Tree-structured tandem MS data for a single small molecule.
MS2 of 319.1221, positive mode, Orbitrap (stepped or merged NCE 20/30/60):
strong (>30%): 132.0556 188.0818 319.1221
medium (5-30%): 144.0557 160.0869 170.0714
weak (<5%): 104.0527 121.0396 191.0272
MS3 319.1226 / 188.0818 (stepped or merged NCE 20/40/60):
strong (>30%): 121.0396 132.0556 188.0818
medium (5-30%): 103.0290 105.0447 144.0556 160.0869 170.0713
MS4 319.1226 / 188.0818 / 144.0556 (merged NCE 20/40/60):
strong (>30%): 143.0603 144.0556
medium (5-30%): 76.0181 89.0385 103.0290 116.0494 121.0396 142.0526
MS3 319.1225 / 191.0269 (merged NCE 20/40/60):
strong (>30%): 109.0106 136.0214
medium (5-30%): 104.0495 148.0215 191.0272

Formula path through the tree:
C15H19N4O2S+, minus C5H9NOS gives C10H10N3O+, minus C2H4O gives C8H6N3+
1. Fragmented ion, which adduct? [M+H]+
2. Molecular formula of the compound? C15H18N4O2S
3. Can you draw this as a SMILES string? N#Cc1cccc(N2CCOC(C(=O)N3CCSCC3)C2)n1
